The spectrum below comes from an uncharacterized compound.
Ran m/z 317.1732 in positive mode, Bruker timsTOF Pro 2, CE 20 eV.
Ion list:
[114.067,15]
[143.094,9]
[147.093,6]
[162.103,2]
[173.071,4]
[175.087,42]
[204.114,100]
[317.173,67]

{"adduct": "[M+H]+", "formula": "C15H20N6O2", "name": "(4R,5S)-4-({[3-(dimethylamino)-1,2,4-oxadiazol-5-yl]methyl}amino)-1-methyl-5-(pyridin-3-yl)pyrrolidin-2-one", "smiles": "CN(C)c1noc(CNC2CC(=O)N(C)C2c2cccnc2)n1"}
